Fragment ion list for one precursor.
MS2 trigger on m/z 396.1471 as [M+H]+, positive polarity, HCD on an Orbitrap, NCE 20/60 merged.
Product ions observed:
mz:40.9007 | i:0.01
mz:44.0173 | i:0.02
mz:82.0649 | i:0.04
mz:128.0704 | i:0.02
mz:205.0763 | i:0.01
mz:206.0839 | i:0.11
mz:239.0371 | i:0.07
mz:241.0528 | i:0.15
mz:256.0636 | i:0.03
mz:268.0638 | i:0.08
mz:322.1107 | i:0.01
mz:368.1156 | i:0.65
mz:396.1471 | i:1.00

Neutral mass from [M+H]+: 396.1471 - 1.0073 = 395.1398 Da.
Candidates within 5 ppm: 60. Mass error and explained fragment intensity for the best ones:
C21H22N3O3P -0.1 ppm, 97%
C22H22ClN3O2 -0.6 ppm, 97%
C19H25NO6S -1.1 ppm, 97%
Coverage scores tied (C22H22ClN3O2, C21H22N3O3P); formula set to C22H22ClN3O2 (-0.6 ppm, RDBE 13).
The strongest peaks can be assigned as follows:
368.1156 C20H19ClN3O2+, loss of ethylene (C2H4)
268.0638 C15H11ClN3+, loss of C7H12O2
241.0528 C14H10ClN2+, loss of C8H13NO2
239.0371 C14H8ClN2+, loss of C8H15NO2
206.0839 C14H10N2+, loss of C8H13ClNO2
Cleaved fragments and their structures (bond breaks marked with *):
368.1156 *OC(=O)C1CCN(c2nc(-c3ccc(Cl)cc3)nc3ccccc23)CC1
241.0528 *c1nc(-c2ccc(Cl)cc2)nc2ccccc12
239.0371 *c1nc(-c2ccc(Cl)cc2)nc2ccccc12
206.0839 *c1ccc(-c2nc(*)c3ccccc3n2)cc1
With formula C22H22ClN3O2, the structure that explains the spectrum is N1(c2nc(-c3ccc(Cl)cc3)nc3ccccc23)CCC(C(=O)OCC)CC1.
